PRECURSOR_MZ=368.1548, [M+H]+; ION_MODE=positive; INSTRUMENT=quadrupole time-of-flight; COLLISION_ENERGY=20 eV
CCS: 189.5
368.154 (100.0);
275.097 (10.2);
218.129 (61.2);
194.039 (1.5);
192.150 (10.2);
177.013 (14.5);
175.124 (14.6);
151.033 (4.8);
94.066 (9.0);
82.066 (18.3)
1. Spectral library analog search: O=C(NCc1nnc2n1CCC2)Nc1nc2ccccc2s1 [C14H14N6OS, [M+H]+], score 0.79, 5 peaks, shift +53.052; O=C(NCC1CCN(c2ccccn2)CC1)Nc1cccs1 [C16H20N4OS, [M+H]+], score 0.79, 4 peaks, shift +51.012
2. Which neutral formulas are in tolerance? C19H21N5OS (+2.3 ppm), C13H23F2N5O3S (-3.9 ppm), C11H25N7O3S2 (+4.1 ppm), C19H18FN5O2 (+8.4 ppm), C18H20F3N3O2 (-8.8 ppm); 73 CHNOPSFCl formulas within 10 ppm
3. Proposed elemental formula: C19H21N5OS
4. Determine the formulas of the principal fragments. 275.097 C13H15N4OS+; 218.129 C12H16N3O+; 192.150 C11H18N3+; 177.013 C8H5N2OS+; 175.124 C11H15N2+; 151.033 C7H7N2S+; 94.066 C6H8N+; 82.066 C5H8N+
5. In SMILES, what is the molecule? Nc1c(C(=O)NC2CCN(Cc3cccnc3)CC2)sc2ncccc12
